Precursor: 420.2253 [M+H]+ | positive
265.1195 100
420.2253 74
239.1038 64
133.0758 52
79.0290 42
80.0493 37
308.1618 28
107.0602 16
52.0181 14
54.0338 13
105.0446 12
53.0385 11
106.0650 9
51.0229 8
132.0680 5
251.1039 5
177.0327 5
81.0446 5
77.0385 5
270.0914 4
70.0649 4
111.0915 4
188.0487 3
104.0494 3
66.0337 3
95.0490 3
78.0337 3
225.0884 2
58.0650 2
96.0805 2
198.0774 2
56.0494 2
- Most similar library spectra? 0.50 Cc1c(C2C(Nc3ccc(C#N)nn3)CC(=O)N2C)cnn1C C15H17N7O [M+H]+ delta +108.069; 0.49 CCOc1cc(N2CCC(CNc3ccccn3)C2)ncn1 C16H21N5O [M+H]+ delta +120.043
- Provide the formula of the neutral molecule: C21H25N9O
- What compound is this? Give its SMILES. CC(C)c1noc(CN2CCCN(c3ccc4nnc(-c5cccnc5)n4n3)CC2)n1
- Instrument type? Orbitrap ID-X, MSn scans merged into one pseudo-MS2
- Which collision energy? stepped or merged NCE 20/40/45/60
